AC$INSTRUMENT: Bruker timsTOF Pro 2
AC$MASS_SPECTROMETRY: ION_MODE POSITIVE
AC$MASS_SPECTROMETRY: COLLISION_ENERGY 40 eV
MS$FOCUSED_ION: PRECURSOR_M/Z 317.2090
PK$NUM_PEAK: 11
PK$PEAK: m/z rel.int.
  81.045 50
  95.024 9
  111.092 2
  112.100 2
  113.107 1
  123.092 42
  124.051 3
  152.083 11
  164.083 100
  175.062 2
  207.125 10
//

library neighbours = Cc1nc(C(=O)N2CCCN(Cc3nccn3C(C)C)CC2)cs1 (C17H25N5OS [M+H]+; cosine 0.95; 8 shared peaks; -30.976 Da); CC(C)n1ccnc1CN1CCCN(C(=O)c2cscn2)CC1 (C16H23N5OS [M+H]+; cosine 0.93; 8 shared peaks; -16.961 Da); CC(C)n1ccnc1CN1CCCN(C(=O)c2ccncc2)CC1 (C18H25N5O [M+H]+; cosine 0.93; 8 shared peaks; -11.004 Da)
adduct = [M+H]+
neutral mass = 316.2012
candidate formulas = C16H24N6O (+1.8 ppm), C15H28F4O2 (-2.6 ppm), C18H30F2S (-6.0 ppm), C18H33ClS (+8.1 ppm); 16 CHNOPSFCl formulas within 10 ppm
formula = C16H24N6O
fragments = 207.125 C10H15N4O+; 164.083 C8H10N3O+; 152.083 C7H10N3O+; 123.092 C7H11N2+; 95.024 C4H3N2O+; 81.045 C4H5N2+
smiles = CC(C)n1ccnc1CN1CCCN(C(=O)c2cc[nH]n2)CC1
